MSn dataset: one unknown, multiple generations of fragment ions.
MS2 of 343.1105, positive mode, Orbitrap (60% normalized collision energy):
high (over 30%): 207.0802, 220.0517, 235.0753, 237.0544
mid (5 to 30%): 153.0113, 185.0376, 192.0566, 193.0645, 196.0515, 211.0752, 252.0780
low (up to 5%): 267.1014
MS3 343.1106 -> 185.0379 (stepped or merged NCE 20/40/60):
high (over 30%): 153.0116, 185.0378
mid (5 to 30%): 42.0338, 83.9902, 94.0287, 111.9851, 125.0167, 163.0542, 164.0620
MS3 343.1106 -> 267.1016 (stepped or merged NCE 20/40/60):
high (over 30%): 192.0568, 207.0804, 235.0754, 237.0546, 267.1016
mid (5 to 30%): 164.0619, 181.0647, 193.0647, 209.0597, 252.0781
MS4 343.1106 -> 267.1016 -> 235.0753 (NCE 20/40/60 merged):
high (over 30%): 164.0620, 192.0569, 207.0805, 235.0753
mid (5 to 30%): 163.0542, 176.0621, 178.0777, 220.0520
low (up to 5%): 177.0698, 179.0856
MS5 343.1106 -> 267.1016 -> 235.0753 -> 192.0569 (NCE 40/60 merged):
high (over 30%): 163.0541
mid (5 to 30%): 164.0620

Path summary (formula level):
C18H19N2O3S+ -(C11H10O)-> C7H9N2O2S+
C18H19N2O3S+ -(CH4N2S)-> C17H15O3+ -(CH4O)-> C16H11O2+ -(C2H3O)-> C14H8O+
1. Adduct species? [M+H]+
2. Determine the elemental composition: C18H18N2O3S
3. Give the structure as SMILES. COC(=O)C1=C(C)NC(=S)NC1c1ccc(OC)c2ccccc12
